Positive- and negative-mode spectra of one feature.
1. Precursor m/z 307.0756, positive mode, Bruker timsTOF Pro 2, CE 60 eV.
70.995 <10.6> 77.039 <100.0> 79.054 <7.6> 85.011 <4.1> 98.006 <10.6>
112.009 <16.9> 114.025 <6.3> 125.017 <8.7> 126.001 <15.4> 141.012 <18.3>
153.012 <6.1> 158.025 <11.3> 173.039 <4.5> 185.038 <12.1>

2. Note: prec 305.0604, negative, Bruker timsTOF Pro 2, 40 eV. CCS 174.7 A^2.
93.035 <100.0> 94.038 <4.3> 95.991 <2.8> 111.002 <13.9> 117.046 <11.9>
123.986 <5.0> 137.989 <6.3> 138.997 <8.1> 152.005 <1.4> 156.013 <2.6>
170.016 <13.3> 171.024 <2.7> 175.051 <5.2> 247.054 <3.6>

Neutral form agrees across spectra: 306.0683 from 307.0756 as [M+H]+, 306.0677 from 305.0604 as [M-H]-.
What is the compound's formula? C14H14N2O4S. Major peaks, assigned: from the [M-H]- precursor, 138.997 C5H3N2OS-; 137.989 C5H2N2OS-; 123.986 C5H2NOS-; 111.002 C4H3N2S-; 93.035 C6H5O-. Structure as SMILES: O(C)C(=O)c1sc(NC(=O)COc2ccccc2)nc1C. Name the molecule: methyl 4-methyl-2-(2-phenoxyacetamido)-1,3-thiazole-5-carboxylate.
